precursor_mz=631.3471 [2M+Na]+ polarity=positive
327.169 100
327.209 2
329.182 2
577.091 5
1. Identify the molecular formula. C17H24N2O3
2. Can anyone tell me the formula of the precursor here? C34H48N4NaO6+
3. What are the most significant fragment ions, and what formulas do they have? 327.169 C17H24N2NaO3+
4. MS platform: Bruker timsTOF Pro 2
5. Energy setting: 20 eV
6. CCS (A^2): 246.3
